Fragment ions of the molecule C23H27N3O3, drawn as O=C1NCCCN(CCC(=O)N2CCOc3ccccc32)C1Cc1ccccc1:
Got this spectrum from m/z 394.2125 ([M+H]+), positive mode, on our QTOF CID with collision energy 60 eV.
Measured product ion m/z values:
mz           abundance
105.0705     0.83
106.0679     0.18
129.0706     0.29
130.0665     0.19
131.0734     0.22
132.0814     0.30
134.0607     0.47
134.0972     0.18
144.0814     0.31
146.0972     1.00
148.0765     0.25
190.0876     0.16
